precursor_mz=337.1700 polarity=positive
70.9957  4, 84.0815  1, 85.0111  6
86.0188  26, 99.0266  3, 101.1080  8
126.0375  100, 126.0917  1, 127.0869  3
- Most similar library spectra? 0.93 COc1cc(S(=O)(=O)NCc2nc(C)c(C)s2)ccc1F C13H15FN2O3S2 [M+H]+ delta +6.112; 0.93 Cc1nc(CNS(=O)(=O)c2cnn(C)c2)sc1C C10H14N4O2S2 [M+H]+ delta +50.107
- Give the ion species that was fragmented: [M+H]+
- Anyone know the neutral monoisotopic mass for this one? 336.1620
- Formulas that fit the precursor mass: C10H23F3N4O5 (+2.0 ppm), C16H24N4O2S (+2.2 ppm), C21H21FN2O (-3.2 ppm), C13H20N8O3 (-9.3 ppm), C13H25F5N2S (-9.3 ppm); 43 CHNOPSFCl formulas within 10 ppm
- Candidate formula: C16H24N4O2S
- What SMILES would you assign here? C1CC1C(=O)N1CCCN(C(=O)NCc2nc(C)c(C)s2)CC1
- MS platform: Bruker timsTOF Pro 2
- Energy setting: 60 eV
- Collision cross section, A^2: 172.2
